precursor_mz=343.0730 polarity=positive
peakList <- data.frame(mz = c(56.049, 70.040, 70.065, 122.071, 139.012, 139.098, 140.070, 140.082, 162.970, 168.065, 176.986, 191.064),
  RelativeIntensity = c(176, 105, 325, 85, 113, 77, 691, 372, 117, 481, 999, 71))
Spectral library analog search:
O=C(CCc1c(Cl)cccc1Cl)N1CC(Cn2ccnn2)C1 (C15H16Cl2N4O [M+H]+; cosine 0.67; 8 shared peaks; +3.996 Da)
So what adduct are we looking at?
[M+Na]+
Candidate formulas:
C15H16N2O4S (+2.2 ppm), C18H13ClN4 (+2.8 ppm), C14H21ClO4S (-3.5 ppm); 42 CHNOPSFCl formulas within 5 ppm
Formula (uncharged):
C15H16N2O4S
Major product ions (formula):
56.049 C3H6N+
Loss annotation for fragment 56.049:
C12H10NNaO4S
What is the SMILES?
Cc1ccc(N2CCCS2(=O)=O)cc1NC(=O)c1ccco1
Instrument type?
Orbitrap ID-X
Energy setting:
45% (normalized)
